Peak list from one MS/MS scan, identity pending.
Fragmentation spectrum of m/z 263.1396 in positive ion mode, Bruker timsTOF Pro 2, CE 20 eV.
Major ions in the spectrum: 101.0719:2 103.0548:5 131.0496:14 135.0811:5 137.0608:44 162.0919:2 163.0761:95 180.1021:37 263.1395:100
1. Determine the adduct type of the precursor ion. [M+H]+
2. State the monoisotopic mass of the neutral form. 262.1317
3. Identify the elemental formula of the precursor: C14H19N2O3+
4. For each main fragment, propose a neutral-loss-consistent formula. 180.1021 C10H14NO2+, 163.0761 C10H11O2+, 137.0608 C8H9O2+
5. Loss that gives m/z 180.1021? C4H5NO
6. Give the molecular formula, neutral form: C14H18N2O3
7. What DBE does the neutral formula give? 7
8. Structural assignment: C=CCNC(=O)NC1COc2c(cccc2OC)C1
9. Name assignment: 1-(8-methoxy-3,4-dihydro-2H-1-benzopyran-3-yl)-3-(prop-2-en-1-yl)urea
